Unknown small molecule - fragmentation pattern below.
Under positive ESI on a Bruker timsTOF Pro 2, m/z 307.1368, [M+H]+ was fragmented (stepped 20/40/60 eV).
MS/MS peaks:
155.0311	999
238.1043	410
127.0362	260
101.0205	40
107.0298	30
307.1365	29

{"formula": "C15H16F2N4O", "smiles": "Cc1cc(C(=O)N2CCCC(n3ccnn3)C2)c(F)cc1F"}
